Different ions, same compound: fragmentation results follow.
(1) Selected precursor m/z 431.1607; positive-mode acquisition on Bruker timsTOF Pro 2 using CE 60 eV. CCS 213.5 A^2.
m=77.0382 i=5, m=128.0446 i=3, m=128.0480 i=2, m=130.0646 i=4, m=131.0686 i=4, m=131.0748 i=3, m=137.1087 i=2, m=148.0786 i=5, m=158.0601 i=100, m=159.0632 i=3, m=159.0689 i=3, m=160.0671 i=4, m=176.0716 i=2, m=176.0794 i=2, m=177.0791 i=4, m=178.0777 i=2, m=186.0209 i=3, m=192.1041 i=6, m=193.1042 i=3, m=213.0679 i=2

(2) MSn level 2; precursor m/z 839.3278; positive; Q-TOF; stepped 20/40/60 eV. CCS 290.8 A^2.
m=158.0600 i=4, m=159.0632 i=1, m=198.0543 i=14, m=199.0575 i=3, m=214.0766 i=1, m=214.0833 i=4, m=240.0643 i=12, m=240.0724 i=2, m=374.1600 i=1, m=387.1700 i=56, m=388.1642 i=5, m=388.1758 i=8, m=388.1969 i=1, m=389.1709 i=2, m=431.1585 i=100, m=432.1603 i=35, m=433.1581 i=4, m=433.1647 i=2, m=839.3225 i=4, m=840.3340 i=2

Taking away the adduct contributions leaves 408.1715 from 431.1607 as [M+Na]+, 408.1693 from 839.3278 as [2M+Na]+.
1. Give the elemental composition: C23H24N2O5
2. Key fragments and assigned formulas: from the [M+Na]+ precursor, 192.1041 C11H14NO2+, 177.0791 C10H11NO2+, 158.0601 C10H8NO+, 148.0786 C9H10NO+, 77.0382 C6H5+
3. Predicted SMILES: OC(=O)CC1c2cc(OC)c(OC)cc2CCN1C(=O)c1cn(C)c2ccccc12
